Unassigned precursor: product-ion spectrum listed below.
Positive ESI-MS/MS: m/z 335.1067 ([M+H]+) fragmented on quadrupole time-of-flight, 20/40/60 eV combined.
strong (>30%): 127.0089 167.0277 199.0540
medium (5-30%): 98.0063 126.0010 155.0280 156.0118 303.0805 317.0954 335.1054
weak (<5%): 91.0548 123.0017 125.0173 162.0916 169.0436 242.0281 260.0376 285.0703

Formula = C16H18N2O4S
Groups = amide; alcohol; methoxy; benzene ring; thiazole
Smiles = C(=O)(c1csc(COC)n1)N1CCOc2ccccc2C1CO
